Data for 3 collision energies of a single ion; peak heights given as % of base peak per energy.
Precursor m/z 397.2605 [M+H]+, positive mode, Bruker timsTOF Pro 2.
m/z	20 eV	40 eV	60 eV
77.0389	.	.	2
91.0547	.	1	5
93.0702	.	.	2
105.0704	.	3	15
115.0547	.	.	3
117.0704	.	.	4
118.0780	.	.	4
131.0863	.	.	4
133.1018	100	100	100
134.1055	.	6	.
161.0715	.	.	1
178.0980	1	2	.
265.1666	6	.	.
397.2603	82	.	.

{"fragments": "133.1018 C10H13+, 105.0704 C8H9+", "formula": "C23H32N4O2", "smiles": "n1cc(C(=O)N2CCOCC2)c2n1CCC(CNCc1c(C)cc(C)cc1C)C2"}
